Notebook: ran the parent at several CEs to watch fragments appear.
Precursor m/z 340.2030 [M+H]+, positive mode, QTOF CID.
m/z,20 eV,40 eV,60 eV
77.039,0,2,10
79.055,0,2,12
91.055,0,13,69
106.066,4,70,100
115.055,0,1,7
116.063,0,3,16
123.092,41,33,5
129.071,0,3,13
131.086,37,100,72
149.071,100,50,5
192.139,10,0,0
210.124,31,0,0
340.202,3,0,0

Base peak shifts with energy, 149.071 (C8H9N2O+) first, then 106.066 (C7H8N+) at the top of the ramp.
formula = C20H25N3O2
smiles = Cc1cccnc1CNC(=O)N(CCO)C1CCCc2ccccc21
